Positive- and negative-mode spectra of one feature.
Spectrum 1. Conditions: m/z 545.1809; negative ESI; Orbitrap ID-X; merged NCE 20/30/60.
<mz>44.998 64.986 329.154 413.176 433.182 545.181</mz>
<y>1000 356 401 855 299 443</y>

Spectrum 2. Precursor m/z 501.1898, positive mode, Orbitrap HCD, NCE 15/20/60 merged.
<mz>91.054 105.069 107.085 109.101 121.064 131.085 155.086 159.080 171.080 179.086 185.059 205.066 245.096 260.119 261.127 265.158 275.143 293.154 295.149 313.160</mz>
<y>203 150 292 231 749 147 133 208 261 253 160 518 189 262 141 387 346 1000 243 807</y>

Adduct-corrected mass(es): 500.1827 from 545.1809 as [M+HCOO]-; 500.1825 from 501.1898 as [M+H]+.
Q: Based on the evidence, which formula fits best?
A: C25H31F3O5S
Q: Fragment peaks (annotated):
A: from the [M+H]+ precursor, 313.160 C20H22FO2+; 205.066 C12H10FO2+; 171.080 C12H11O+; 121.064 C8H9O+; 107.085 C8H11+
Q: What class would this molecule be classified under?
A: Steroid esters
Q: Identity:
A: Fluticasone propionate
Q: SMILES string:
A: CCC(=O)OC1(C(=O)SCF)C(C)CC2C3CC(F)C4=CC(=O)C=CC4(C)C3(F)C(O)CC21C
